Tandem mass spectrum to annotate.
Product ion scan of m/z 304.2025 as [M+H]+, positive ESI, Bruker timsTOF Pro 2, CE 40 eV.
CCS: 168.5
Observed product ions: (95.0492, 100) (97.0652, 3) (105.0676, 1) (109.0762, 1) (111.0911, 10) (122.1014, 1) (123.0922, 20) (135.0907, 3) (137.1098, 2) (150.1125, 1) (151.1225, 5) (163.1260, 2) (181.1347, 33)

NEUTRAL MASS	303.1947
PRECURSOR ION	C17H26N3O2+
FRAGMENTS	181.1347 C10H17N2O+; 151.1225 C9H15N2+; 123.0922 C7H11N2+; 111.0911 C6H11N2+; 95.0492 C6H7O+
FORMULA	C17H25N3O2
RDBE	7
GROUPS	secondary amine, furan, pyrazole
SMILES	Cc1nn(C)c(C)c1C1OCCC1CNCc1ccoc1C
